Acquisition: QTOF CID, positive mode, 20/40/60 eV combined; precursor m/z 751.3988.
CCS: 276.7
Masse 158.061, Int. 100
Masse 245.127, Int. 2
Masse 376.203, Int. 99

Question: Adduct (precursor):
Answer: [2M+H]+
Question: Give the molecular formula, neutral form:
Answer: C23H25N3O2
Question: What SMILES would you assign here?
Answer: Cn1cc(C(=O)N2CC3OCCN(Cc4ccccc4)C3C2)c2ccccc21
Question: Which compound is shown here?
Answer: rac-3-[(4aR,7aS)-4-benzyl-octahydropyrrolo[3,4-b][1,4]oxazine-6-carbonyl]-1-methyl-1H-indole
